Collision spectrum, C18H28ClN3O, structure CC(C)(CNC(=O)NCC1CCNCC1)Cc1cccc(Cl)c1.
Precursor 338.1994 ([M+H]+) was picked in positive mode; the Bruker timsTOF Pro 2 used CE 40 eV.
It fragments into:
# 30-100%
98.097 [C6H12N+] 141.103 [C7H13N2O+]
# 5-30%
125.016 [C7H6Cl+] 139.032
CCS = 181.4
